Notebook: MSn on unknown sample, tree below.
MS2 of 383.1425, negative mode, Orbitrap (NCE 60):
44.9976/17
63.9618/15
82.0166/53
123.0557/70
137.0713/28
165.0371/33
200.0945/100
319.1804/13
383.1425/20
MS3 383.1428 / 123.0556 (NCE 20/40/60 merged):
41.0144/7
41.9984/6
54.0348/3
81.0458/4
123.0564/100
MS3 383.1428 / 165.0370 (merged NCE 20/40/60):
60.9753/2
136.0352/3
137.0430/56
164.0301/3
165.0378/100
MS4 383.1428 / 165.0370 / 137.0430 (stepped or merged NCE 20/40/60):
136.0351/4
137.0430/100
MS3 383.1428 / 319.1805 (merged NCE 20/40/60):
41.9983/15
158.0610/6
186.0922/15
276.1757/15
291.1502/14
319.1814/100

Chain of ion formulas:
C21H23N2O3S-, minus C12H14N2O2 gives C9H9OS-, minus CO gives C8H9S-
Which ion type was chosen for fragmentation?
[M-H]-
What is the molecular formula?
C21H24N2O3S
Structure, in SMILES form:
c12cc(NS(=O)(=O)c3c(C)cc(C)cc3C)cc3c1N(CCC2)C(=O)C3C
